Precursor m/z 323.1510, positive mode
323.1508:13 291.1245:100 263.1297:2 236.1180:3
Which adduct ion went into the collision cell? [M+H]+. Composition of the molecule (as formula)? C18H18N4O2. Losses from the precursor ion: CH4O (methanol) to 291.1245. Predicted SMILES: COC(=O)c1cc(NCc2c[nH]nc2-c2cccnc2)ccc1C. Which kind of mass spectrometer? Bruker timsTOF Pro 2. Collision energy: 20 eV. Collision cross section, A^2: 172.3.
